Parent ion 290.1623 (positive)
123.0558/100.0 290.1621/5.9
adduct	[M+H]+
neutral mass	289.1539
formula	C14H19N5O2
fragments	123.0558 C6H7N2O+
smiles	Cc1c(C(=O)NC2CCCC2Oc2cn[nH]c2)cnn1C
instrument	Bruker timsTOF Pro 2
collision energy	20 eV
